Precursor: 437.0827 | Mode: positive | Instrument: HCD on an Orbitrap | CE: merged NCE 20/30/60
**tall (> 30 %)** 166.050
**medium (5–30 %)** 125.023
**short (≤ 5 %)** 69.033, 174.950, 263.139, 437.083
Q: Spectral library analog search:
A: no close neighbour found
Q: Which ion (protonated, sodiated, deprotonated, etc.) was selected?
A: [M+H]+
Q: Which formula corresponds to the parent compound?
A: C18H21BrN4O4
Q: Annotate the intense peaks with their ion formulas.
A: 166.050 C8H8NO3+
Q: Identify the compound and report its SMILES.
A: COc1cc(=O)n(C)cc1C(=O)N1CCC(COc2ncc(Br)cn2)CC1
